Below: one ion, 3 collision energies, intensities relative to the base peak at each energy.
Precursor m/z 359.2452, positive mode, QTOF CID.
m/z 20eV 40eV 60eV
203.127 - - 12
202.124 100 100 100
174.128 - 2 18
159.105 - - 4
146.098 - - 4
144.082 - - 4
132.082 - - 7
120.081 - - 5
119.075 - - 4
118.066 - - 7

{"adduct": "[M+H]+", "fragments": "202.124 C13H16NO+; 174.128 C12H16N+", "formula": "C20H30N4O2", "smiles": "CNC(=O)NC1CCN(C(=O)c2ccc(N3CCCCCC3)cc2)CC1"}
